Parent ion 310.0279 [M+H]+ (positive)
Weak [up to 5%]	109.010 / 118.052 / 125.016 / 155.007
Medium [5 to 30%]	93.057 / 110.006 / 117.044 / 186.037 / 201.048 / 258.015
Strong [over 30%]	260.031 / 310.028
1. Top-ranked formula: C13H9F2N3S2
2. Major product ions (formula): 260.031 C12H10N3S2+, 258.015 C12H8N3S2+
3. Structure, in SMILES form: S(c1nnc(-c2cccs2)n1-c1ccccc1)C(F)F
4. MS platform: Orbitrap ID-X
5. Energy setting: merged NCE 20/45/60
